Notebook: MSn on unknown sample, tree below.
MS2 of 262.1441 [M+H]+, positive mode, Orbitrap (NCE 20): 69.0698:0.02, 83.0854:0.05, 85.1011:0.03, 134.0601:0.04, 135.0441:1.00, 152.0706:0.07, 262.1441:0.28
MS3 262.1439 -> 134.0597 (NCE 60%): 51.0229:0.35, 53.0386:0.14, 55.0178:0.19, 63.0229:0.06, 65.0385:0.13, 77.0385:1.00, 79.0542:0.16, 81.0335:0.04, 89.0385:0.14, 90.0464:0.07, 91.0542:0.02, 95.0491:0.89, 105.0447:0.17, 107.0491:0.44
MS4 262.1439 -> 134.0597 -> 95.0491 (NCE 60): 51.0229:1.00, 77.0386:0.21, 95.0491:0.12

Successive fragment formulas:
C15H20NO3+ -(C7H12O2)-> C8H8NO+ -(C2HN)-> C6H7O+
MolecularFormula:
C15H19NO3
What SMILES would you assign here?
O=C(CCC1CCC1)NCc1ccc(C(=O)O)cc1
